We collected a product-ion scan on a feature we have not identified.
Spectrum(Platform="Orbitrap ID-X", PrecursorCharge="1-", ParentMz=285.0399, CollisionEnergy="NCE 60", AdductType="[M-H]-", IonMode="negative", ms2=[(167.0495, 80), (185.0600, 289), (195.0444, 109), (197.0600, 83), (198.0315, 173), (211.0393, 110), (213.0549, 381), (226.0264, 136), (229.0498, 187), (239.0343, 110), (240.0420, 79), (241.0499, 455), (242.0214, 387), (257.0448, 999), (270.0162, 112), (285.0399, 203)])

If [M-H]- is correct, the neutral compound is 285.0399 + 1.0073 = 286.0472 Da.
Even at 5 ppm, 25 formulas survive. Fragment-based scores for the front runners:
C13H12F2O3S -1.2 ppm, 94%
C7H11F5O6 -1.4 ppm, 68%
C15H10O6 -2.0 ppm, 100%
C7H12ClFN4O5 -3.0 ppm, 95%
In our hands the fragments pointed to C15H10O6: -2.0 ppm, RDBE 11.
What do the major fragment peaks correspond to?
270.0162 C14H6O6-, loss of a methyl radical (CH3)
257.0448 C14H9O5-, loss of carbon monoxide (CO)
242.0214 C13H6O5-, loss of C2H3O
241.0499 C14H9O4-, loss of CO2
229.0498 C13H9O4-, loss of C2O2
226.0264 C13H6O4-, loss of C2H3O2
213.0549 C13H9O3-, loss of C2O3
211.0393 C13H7O3-, loss of C2H2O3
198.0315 C12H6O3-, loss of C3H3O3
Fragments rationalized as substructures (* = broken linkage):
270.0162 *c1c(O)cc2c(c1O)C(=O)c1ccc(O)c(O)c1C2=O
Predicted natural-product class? Polyketides; Polycyclic aromatic polyketides; Anthraquinones and anthrones
Known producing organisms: Pentas suswaensis, Morinda citrifolia
Record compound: 3-hydroxymorindone [C15H10O6] Cc1c(O)cc2c(c1O)C(=O)c1ccc(O)c(O)c1C2=O
